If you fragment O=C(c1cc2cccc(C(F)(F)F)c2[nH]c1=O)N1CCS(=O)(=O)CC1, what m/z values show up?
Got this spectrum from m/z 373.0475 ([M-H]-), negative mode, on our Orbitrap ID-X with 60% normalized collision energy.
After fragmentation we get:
41.9981 <3> | 63.9619 <10> | 64.9697 <3> | 90.9854 <20> | 172.0198 <6> | 184.0372 <5> | 192.0260 <8> | 210.0366 <12> | 212.0321 <100> | 255.0381 <3> | 281.0538 <11>
